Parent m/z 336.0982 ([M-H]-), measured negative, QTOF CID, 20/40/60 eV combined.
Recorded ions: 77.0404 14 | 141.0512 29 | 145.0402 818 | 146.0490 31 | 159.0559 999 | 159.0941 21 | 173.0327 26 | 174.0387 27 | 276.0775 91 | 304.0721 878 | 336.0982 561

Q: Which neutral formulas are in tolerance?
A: C18H15N3O4 (-2.3 ppm), C9H14F3N9S (+2.9 ppm), C10H22ClF2N3O3S (+4.8 ppm), C15H22ClF2NOS (-7.1 ppm); 71 CHNOPSFCl formulas within 10 ppm
Q: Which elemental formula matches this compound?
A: C18H15N3O4
Q: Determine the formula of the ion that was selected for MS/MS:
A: C18H14N3O4-
Q: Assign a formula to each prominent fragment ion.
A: 304.0721 C17H10N3O3-; 276.0775 C16H10N3O2-; 159.0559 C9H7N2O-; 146.0490 C8H6N2O-; 145.0402 C8H5N2O-
Q: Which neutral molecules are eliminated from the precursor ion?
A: CH4O (methanol) to 304.0721
Q: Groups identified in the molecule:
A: ester, amide, methoxy, benzene ring, pyrimidine
Q: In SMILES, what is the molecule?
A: COC(=O)c1ccccc1NC(=O)Cn1cnc2ccccc2c1=O
Q: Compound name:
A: methyl 2-[2-(4-oxo-3,4-dihydroquinazolin-3-yl)acetamido]benzoate
